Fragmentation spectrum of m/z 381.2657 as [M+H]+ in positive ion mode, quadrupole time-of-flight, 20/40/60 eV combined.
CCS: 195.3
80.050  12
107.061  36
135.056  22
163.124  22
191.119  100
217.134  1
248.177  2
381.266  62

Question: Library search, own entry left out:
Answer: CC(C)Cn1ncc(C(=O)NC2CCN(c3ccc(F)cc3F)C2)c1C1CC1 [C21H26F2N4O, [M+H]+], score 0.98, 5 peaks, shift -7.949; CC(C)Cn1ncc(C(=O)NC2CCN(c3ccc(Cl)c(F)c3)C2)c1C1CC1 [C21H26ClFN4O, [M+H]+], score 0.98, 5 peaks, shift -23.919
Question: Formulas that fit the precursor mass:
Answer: C20H41FOS2 (+0.4 ppm), C23H32N4O (+2.1 ppm), C16H37N4O4P (+8.4 ppm); 28 CHNOPSFCl formulas within 10 ppm
Question: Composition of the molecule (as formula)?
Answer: C23H32N4O
Question: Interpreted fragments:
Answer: 191.119 C11H15N2O+, 163.124 C10H15N2+, 135.056 C7H7N2O+, 107.061 C6H7N2+, 80.050 C5H6N+
Question: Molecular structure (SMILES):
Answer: CC(C)Cn1ncc(C(=O)N2CCCN(Cc3ccccc3)CC2)c1C1CC1
Question: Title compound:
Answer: 1-benzyl-4-[5-cyclopropyl-1-(2-methylpropyl)-1H-pyrazole-4-carbonyl]-1,4-diazepane
